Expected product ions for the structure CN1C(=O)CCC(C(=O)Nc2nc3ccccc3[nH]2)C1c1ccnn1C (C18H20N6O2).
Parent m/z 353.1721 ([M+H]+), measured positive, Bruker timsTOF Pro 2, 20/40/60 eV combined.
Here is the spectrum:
Large (above 30% of base peak): 160.0512 [C8H6N3O+], 194.1295 [C10H16N3O+]
Medium (5-30%): 134.0716 [C7H8N3+], 230.0927 [C12H12N3O2+], 161.0589, 147.0555 [C8H7N2O+], 322.1297 [C17H16N5O2+], 353.1720 [C18H21N6O2+], 132.0559 [C7H6N3+], 189.0670 [C10H9N2O2+], 121.0763 [C7H9N2+], 220.1085 [C11H14N3O2+], 163.0871 [C9H11N2O+]
Small (below 5%): 124.0871 [C6H10N3+], 188.0820 [C10H10N3O+], 135.0920 [C8H11N2+], 92.0496 [C6H6N+], 105.0446 [C6H5N2+], 117.0453 [C7H5N2+], 133.0761 [C8H9N2+]
